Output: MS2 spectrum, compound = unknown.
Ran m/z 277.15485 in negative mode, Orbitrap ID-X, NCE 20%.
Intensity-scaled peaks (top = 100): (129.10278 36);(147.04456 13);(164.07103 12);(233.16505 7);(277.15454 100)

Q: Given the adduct [M-H]-, what is the neutral mass? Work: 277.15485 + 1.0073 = 278.1621 Da.
Candidates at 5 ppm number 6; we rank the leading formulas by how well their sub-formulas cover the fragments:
C15H22N2O3 -3.3 ppm, 100%
C8H19FN8O2 +2.3 ppm, 89%
C10H23ClN6O -0.2 ppm, 53%
C9H23N6O2P +0.4 ppm, 53%
Taking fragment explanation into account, C15H22N2O3 ranks highest (-3.3 ppm; RDBE 6).
Product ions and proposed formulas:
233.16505 C14H21N2O-, loss of carbon dioxide (CO2)
164.07103 C9H10NO2-, loss of C6H11NO
147.04456 C9H7O2-, loss of C6H14N2O
129.10278 C6H13N2O-, loss of C9H8O2
Q: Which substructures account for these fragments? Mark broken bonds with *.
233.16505 *C(Cc1ccccc1)NC(=O)C(N)CC(C)C
164.07103 *NC(Cc1ccccc1)C(=O)O
147.04456 *C(Cc1ccccc1)C(=O)O
129.10278 *NC(=O)C(N)CC(C)C
What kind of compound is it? Organic acids and derivatives > Carboxylic acids and derivatives > Amino acids, peptides, and analogues
So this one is H-leu-phe-oh, C15H22N2O3, with SMILES CC(C)CC(N)C(=O)NC(Cc1ccccc1)C(=O)O.
